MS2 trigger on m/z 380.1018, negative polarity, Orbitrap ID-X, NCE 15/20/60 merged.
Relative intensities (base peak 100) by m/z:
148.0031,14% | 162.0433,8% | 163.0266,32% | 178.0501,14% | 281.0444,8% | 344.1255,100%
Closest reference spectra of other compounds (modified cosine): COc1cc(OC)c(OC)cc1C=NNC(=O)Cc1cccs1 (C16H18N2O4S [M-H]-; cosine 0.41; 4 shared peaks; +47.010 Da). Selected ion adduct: [M+Cl]-. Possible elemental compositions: C17H19N3O5 (-0.2 ppm), C20H24ClNS (+1.7 ppm), C13H23F3NO4P (+2.1 ppm); 33 CHNOPSFCl formulas within 5 ppm. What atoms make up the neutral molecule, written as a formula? C17H19N3O5. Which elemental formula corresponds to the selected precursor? C17H19ClN3O5-. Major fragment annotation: 344.1255 C17H18N3O5-, 178.0501 C9H8NO3-. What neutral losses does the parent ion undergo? ClH (hydrogen chloride) to 344.1255. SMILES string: COc1cc(OC)c(OC)cc1C=NNC(=O)c1ccc(=O)n(C)c1.
